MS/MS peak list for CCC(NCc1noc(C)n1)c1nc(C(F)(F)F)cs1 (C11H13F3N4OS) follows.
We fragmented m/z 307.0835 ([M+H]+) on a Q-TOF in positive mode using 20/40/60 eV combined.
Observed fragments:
LARGE (>30%): 154.098 [C7H12N3O+]; 174.019; 194.025 [C7H7F3NS+] | MEDIUM (5-30%): 70.066 [C4H8N+]; 85.077; 95.061; 106.977; 112.088 [C5H10N3+]; 133.988; 153.994 [C4H3F3NS+]; 165.994 [C5H3F3NS+]; 223.052 [C8H10F3N2S+]
CCS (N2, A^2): 164.5
